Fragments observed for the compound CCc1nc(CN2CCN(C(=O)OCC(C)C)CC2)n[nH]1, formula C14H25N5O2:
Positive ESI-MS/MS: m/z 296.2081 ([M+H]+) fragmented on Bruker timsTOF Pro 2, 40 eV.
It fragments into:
S (over 30%): 99.0923 [C5H11N2+], 143.0823 [C6H11N2O2+], 199.1447 [C10H19N2O2+]
M (5 to 30%): 70.0655 [C4H8N+], 84.0685 [C4H8N2+], 97.0767 [C5H9N2+], 110.0719 [C5H8N3+], 196.1565 [C9H18N5+]
